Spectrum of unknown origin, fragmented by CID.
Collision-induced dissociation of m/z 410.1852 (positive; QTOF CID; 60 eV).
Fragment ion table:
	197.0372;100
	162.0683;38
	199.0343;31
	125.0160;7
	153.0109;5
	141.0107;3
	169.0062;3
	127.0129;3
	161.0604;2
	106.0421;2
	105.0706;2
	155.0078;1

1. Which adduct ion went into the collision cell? [M+H]+
2. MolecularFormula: C20H28ClN3O4
3. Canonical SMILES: O=C(CCNC(=O)NC1CCCCC1)NCCc1cc(Cl)c2c(c1)OCCO2
4. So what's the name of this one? N-[2-(8-chloro-2,3-dihydro-1,4-benzodioxin-6-yl)ethyl]-3-[(cyclohexylcarbamoyl)amino]propanamide
